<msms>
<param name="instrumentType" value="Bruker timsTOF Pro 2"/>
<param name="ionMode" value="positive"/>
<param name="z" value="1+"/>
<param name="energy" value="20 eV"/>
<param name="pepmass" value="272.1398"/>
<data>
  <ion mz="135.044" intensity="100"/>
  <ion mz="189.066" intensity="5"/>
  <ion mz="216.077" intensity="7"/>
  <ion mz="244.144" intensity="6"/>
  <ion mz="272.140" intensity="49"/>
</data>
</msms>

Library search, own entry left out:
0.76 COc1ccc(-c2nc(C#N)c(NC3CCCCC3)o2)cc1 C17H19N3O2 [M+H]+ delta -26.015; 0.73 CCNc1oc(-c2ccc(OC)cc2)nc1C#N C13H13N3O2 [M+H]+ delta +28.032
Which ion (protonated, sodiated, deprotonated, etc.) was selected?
[M+H]+
exact_mass_neutral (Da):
271.1321
Assigned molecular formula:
C15H17N3O2
Precursor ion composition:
C15H18N3O2+
Losses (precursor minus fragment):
CO (carbon monoxide) to 244.144; C4H8 (butene) to 216.077
Functional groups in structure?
methoxy; nitrile; benzene ring
Give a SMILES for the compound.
COc1ccc(-c2nc(C#N)c(NCC(C)C)o2)cc1
